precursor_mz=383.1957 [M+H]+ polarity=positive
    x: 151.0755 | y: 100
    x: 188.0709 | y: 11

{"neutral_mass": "382.1893", "formula": "C22H26N2O4", "fragments": "188.0709 C11H10NO2+, 151.0755 C9H11O2+", "rdbe": "11", "smiles": "CCN(Cc1ccc(OC)c(OC)c1)C(=O)c1ccc2c(c1)CCCC(=O)N2", "instrument": "Orbitrap ID-X", "collision_energy": "20% (normalized)"}
